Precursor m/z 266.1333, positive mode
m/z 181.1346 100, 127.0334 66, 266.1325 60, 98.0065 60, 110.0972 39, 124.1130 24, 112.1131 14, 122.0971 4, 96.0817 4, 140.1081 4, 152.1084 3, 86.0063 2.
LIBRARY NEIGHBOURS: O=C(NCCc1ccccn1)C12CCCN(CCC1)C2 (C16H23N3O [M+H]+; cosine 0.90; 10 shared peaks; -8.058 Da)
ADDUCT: [M+H]+
FORMULA: C13H19N3OS
PRECURSOR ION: C13H20N3OS+
FRAGMENTS: 181.1346 C10H17N2O+, 127.0334 C5H7N2S+, 98.0065 C4H4NS+
GROUPS: amide; tertiary amine; piperidine; thiazole
SMILES: O=C(NCc1nccs1)C12CCCN(CCC1)C2
INSTRUMENT: Bruker timsTOF Pro 2
COLLISION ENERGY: 40 eV
